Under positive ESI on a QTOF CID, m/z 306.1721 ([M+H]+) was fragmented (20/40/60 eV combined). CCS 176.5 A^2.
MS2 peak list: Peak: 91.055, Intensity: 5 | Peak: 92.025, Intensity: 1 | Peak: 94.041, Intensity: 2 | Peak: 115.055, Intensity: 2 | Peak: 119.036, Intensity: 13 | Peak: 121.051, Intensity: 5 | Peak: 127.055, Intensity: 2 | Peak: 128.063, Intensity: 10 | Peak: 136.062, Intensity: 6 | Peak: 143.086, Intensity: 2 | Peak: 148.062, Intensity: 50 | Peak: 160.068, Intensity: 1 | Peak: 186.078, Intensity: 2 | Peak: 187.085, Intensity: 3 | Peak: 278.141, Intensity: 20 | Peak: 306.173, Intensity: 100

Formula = C18H19N5
Name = 6-{8-phenyl-6-azaspiro[3.4]octan-6-yl}-7H-purine
Smiles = c1ccccc1C1CN(c2ncnc3nc[nH]c23)CC12CCC2
